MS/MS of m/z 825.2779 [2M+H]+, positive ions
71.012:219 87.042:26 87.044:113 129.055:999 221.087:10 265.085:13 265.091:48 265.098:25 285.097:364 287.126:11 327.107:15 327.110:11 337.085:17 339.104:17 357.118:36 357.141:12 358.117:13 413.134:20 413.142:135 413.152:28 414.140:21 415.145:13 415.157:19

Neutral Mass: 412.1358
Formula: C18H19F3N4O4
Fragments: 129.055 C6H9O3+; 87.044 C4H7O2+; 71.012 C3H3O2+
Rdbe: 10
Groups: amide; pyridine; pyrrolidine; trifluoromethyl
Smiles: O=C(CC1OCCCO1)N1CCC(c2nc(-c3ccccn3)no2)(C(F)(F)F)C1
Instrument: Bruker timsTOF Pro 2
Collision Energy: 60 eV
Ccs: 262.4
